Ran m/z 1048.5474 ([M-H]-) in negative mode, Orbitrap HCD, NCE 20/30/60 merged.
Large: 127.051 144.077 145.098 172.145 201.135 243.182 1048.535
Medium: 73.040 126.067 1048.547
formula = C46H75N13O15
groups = carboxylic acid; amide; alcohol; primary amine; benzene ring
smiles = C(CCCN)C(NC(=O)C(C)NC(=O)C(C)NC(=O)C(NC(=O)C(CCCCN)NC(=O)C(CO)NC(=O)C(Cc1ccccc1)NC(=O)C(CCC(N)=O)NC(=O)C(C)NC(=O)CNC(C)=O)C(C)O)C(=O)O
